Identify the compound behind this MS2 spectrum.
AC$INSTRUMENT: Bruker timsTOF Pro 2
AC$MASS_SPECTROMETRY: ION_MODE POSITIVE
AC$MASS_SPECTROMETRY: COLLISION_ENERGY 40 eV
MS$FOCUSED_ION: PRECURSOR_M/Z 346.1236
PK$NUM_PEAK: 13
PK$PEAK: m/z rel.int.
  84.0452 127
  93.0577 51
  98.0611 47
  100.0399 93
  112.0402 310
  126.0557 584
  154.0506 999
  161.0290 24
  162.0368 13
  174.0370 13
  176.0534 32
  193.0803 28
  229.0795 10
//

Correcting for [M+H]+, the parent compound comes out at 346.1236 - 1.0073 = 345.1163 Da.
Mass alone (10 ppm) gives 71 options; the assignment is C17H19N3O3S, error +4.7 ppm, RDBE 10.
Top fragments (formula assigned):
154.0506 C7H8NO3+, loss of C10H12N2S
126.0557 C6H8NO2+, loss of C11H12N2OS
112.0402 C5H6NO2+, loss of C12H14N2OS
100.0399 C4H6NO2+, loss of C13H14N2OS
84.0452 C4H6NO+, loss of C13H14N2O2S
It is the C17H19N3O3S compound drawn as n1c(C(C)CNC(=O)CCN2C(=O)CCC2=O)sc2ccccc12.
